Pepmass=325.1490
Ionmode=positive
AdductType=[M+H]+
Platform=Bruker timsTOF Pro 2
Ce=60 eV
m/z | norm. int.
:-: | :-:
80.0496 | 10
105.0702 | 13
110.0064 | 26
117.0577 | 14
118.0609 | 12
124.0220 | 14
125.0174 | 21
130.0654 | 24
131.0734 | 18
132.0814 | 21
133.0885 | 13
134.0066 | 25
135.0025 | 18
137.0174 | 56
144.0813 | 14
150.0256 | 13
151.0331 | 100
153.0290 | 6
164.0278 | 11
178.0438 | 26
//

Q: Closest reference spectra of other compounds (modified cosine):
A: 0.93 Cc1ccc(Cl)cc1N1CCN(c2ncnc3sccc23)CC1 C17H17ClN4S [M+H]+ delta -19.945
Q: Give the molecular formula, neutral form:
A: C18H20N4S
Q: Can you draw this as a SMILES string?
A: Cc1cccc(N2CCN(c3ncnc4sccc34)CC2)c1C
Q: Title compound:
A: 1-(2,3-dimethylphenyl)-4-{thieno[2,3-d]pyrimidin-4-yl}piperazine
